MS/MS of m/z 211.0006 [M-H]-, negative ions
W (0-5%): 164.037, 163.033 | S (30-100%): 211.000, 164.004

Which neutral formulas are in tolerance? C8H8N2OS2 (+0.3 ppm), C7H10ClFO2S (+2.2 ppm), C13H2F2O (+2.4 ppm), C5H9O7P (-3.4 ppm); 9 CHNOPSFCl formulas within 5 ppm. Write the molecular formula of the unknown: C8H8N2OS2. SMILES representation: CSC1=N[S+]([O-])c2ccccc2N1. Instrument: Orbitrap ID-X. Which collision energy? 20% (normalized).
